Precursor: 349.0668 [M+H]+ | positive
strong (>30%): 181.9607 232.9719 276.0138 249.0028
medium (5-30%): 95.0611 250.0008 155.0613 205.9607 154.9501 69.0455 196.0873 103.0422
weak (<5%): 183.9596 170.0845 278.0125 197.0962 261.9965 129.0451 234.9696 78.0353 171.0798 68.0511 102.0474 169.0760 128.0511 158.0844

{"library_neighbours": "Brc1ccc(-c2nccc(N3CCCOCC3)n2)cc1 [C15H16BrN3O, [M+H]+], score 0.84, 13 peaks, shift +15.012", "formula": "C15H17BrN4O", "precursor_ion": "C15H18BrN4O+", "fragments": "276.0138 C12H11BrN3+, 250.0008 C10H9BrN3+, 232.9719 C10H6BrN2+, 196.0873 C12H10N3+, 155.0613 C10H7N2+, 154.9501 C6H4Br+, 95.0611 C5H7N2+, 69.0455 C3H5N2+", "smiles": "CCNC(=O)C(C)Nc1ccnc(-c2ccc(Br)cc2)n1", "instrument": "Bruker timsTOF Pro 2", "collision_energy": "60 eV", "ccs": "180.6"}
